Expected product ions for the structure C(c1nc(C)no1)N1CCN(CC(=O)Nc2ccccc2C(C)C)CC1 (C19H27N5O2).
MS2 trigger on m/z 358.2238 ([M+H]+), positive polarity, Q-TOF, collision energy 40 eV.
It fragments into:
70.0656:3 82.0656:5 83.0609:7 96.0443:2 97.0765:16 98.0843:73 101.1079:4 111.0922:100 139.0869:3 148.1125:7 154.0980:5 174.0923:15 195.1246:14 200.1075:5 274.1916:11
Collision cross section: 194.8
